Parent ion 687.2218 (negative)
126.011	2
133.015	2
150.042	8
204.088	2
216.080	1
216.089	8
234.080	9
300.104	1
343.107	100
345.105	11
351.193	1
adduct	[2M-H]-
formula	C16H17ClN6O
precursor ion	C32H33Cl2N12O2-
smiles	O=c1nc(NCC2CCN(c3ccccc3Cl)C2)[nH]c2[nH]ncc12
instrument	Bruker timsTOF Pro 2
collision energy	60 eV
ccs	266.6
